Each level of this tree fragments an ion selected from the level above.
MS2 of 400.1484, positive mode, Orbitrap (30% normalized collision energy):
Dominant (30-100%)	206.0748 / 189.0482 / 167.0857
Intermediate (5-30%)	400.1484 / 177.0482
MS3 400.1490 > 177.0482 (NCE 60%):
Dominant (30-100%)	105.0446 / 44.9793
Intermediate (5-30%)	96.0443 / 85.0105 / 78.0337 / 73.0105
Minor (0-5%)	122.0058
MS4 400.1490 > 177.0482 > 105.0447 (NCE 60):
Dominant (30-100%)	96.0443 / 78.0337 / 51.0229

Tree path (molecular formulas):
C24H22N3OS+ -(C15H13NO)-> C9H9N2S+
1. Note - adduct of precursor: [M+H]+
2. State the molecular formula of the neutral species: C24H21N3OS
3. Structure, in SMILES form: O=C(NCCc1csc(-c2ccccn2)n1)C(c1ccccc1)c1ccccc1
